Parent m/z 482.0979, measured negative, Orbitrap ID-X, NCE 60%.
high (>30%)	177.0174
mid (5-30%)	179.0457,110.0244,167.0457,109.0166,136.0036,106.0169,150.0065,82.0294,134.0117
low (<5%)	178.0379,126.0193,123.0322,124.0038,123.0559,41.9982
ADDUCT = [M-H]-
CANDIDATE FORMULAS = C19H22FN5O5S2 (+1.1 ppm), C21H18ClN7O5 (-1.3 ppm), C14H26Cl2F6N3O2P (+1.6 ppm), C24H19F2N3O4S (-2.6 ppm), C17H19F2N9O2S2 (-4.0 ppm); 194 CHNOPSFCl formulas within 5 ppm
FORMULA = C24H19F2N3O4S
FRAGMENTS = 110.0244 C5H4NO2-; 109.0166 C5H3NO2-; 106.0169 C5H2N2O-
RDBE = 16
NAME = Baloxavir
SMILES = O=C1c2c(O)c(=O)ccn2N(C2c3ccccc3SCc3c2ccc(F)c3F)C2COCCN12
